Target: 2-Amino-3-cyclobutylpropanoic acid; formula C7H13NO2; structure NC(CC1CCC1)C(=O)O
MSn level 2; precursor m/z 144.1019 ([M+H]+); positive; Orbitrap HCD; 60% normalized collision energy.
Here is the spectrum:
55.0539 100
56.0492 13
79.0538 10
53.0383 9
81.0694 8
67.0538 2
98.0959 2
41.0384 2
